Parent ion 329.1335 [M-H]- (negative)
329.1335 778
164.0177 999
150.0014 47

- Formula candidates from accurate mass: C13H25F2O5P (0.0 ppm), C18H22N2O2S (+1.7 ppm), C14H22N2O7 (-5.8 ppm), C12H27ClN2O4S (+8.4 ppm); 59 CHNOPSFCl formulas within 10 ppm
- Neutral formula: C18H22N2O2S
- Degrees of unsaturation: 9
- Which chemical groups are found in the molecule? amide, pyridine, thiophene
- Predicted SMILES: CC(NC(=O)Cn1ccc(=O)c2sccc21)C1CC2CCC1C2
- MS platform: Bruker timsTOF Pro 2
- Which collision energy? 20 eV
- CCS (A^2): 180.1
